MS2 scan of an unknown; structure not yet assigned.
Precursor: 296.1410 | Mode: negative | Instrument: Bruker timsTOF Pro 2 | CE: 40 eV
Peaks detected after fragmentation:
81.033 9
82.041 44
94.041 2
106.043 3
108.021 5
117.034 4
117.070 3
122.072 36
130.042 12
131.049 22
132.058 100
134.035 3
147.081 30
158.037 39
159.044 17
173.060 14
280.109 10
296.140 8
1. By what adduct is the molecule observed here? [M-H]-
2. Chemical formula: C17H19N3O2
3. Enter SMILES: COc1cccc(C2CC2C(=O)Nc2ccnn2C2CC2)c1
